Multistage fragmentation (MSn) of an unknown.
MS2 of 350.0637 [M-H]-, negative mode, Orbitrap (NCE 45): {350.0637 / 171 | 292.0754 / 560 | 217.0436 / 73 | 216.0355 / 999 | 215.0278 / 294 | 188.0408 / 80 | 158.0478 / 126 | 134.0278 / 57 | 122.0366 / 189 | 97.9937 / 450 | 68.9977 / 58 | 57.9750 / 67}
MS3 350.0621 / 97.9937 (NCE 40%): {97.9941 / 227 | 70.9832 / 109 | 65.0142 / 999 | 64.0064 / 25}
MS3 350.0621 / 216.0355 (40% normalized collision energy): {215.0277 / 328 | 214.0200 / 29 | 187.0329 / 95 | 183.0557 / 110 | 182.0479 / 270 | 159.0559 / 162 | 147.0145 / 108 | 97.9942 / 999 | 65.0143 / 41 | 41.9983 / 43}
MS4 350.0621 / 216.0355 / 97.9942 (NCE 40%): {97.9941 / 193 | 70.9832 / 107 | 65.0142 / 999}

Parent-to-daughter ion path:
C15H16N3O3S2-, minus C12H14NO3S gives C3H2N2S-
C15H16N3O3S2-, minus C4H8NO2S gives C11H8N2OS-, minus C8H6O gives C3H2N2S-
Q: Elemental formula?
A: C15H17N3O3S2
Q: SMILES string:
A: Cc1ccc(C(=O)Nc2nccs2)cc1S(=O)(=O)N1CCCC1
